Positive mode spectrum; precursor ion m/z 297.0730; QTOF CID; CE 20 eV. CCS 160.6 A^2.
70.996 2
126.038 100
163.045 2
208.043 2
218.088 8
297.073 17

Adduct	[M+H]+
Formula	C13H16N2O2S2
Precursor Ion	C13H17N2O2S2+
Fragments	218.088 C12H14N2S+, 126.038 C6H8NS+
Smiles	CCc1nc(CNc2ccccc2S(C)(=O)=O)cs1
